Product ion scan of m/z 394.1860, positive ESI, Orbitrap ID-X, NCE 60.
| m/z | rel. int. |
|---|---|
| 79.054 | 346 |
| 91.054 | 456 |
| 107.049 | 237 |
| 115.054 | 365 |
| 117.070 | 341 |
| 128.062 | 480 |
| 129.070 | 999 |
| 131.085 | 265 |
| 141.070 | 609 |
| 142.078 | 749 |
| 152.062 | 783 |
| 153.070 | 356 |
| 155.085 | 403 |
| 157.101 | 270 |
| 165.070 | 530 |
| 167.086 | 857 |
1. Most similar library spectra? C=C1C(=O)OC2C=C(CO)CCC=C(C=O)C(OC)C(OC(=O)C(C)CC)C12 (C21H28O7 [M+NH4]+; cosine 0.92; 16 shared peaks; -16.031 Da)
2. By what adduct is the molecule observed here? [M+NH4]+
3. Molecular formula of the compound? C20H24O7
4. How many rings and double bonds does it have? 9
5. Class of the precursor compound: Terpene lactones
6. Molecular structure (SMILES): C=C(C)C(=O)OC1C(C=O)=CCCC(CO)=CC2OC(=O)C(=C)C2C1OC
